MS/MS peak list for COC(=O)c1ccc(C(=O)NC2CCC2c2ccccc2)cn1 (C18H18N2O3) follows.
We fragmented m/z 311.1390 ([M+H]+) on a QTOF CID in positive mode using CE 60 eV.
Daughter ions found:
78.036/0.36 C5H4N+,120.045/0.27 C7H6NO+,129.045/0.36 C8H5N2+,147.056/0.28 C8H7N2O+,152.063/0.35,166.066/0.47,167.073/0.31,180.082/1.00
Collision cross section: 174.8
